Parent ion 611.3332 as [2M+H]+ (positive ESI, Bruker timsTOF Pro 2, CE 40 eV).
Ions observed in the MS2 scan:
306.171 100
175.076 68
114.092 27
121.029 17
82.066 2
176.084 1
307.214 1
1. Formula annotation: C17H23NO4
2. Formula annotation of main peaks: 306.171 C17H24NO4+, 175.076 C11H11O2+, 121.029 C7H5O2+, 114.092 C6H12NO+
3. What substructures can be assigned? amide; alcohol; methoxy; benzene ring; pyrrolidine
4. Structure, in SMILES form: COC1CC(CO)N(C(=O)c2ccc(OCC3CC3)cc2)C1
5. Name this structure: [(2S,4S)-1-[4-(cyclopropylmethoxy)benzoyl]-4-methoxypyrrolidin-2-yl]methanol
